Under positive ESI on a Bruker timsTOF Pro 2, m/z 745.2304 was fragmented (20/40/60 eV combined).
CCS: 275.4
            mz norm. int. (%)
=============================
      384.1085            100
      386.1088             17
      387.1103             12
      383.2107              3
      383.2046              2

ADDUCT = [2M+Na]+
FORMULA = C18H20ClN3O3
PRECURSOR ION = C36H40Cl2N6NaO6+
